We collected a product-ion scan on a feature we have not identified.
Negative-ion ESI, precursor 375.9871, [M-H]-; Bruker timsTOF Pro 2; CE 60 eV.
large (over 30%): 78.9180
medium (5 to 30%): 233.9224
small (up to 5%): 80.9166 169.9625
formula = C13H16BrNO5S
name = 4-[(3-bromobenzenesulfonamido)methyl]oxane-4-carboxylic acid
smiles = O=C(O)C1(CNS(=O)(=O)c2cccc(Br)c2)CCOCC1
